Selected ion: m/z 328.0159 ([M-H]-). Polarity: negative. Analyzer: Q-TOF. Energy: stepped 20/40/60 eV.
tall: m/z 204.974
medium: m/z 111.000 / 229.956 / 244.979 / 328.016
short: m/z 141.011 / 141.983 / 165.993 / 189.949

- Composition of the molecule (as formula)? C12H12ClN3O4S
- Which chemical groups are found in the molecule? methoxy; aniline nitrogen; sulfonamide; benzene ring; aryl chloride
- Propose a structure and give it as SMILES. COc1ccc(S(=O)(=O)Nc2noc(C3CC3)n2)cc1Cl
